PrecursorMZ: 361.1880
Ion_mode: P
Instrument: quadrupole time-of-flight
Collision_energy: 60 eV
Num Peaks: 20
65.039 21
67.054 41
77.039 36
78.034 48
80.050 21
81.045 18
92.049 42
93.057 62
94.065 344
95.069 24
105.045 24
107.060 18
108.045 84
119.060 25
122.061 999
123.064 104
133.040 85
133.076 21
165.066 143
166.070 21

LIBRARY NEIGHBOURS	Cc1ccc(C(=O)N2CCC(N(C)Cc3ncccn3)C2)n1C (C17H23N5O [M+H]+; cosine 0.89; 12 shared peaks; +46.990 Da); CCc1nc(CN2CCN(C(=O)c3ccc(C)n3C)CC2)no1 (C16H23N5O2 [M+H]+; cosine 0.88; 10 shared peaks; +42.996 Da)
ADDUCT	[M+H]+
CANDIDATE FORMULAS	C11H21F5N8 (-0.6 ppm), C18H24N4O4 (+2.7 ppm), C18H25ClN6 (-6.1 ppm), C20H28ClF3 (-6.8 ppm), C15H25F5N2O2 (-8.0 ppm); 57 CHNOPSFCl formulas within 10 ppm
FORMULA	C18H24N4O4
GROUPS	amide; methoxy; pyridine; pyrazole
SMILES	COCCn1cc(C2OCCC2C(=O)NCc2ccc(OC)nc2)cn1
